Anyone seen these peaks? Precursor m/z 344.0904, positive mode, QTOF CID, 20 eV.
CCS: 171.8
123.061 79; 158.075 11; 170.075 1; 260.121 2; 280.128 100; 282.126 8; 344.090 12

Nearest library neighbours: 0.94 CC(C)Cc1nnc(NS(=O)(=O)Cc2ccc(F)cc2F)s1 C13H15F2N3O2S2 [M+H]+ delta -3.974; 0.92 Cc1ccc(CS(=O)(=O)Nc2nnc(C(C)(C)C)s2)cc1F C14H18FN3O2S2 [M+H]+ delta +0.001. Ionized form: [M+H]+. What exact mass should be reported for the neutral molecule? 343.0824. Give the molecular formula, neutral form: C14H18FN3O2S2. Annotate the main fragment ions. 123.061 C8H8F+. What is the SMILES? Cc1ccc(CS(=O)(=O)Nc2nnc(C(C)(C)C)s2)c(F)c1.
